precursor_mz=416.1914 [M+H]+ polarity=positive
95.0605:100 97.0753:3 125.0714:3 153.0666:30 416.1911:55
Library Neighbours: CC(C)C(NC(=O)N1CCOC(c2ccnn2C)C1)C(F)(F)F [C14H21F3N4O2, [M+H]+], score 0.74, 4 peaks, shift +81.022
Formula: C18H24F3N5O3
Precursor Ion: C18H25F3N5O3+
Fragments: 125.0714 C6H9N2O+, 95.0605 C5H7N2+
Smiles: Cc1nn(CC(F)(F)F)c(C)c1C1COCCN1C(=O)COCc1nccn1C
Instrument: Bruker timsTOF Pro 2
Collision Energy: 20/40/60 eV combined
Ccs: 188.8
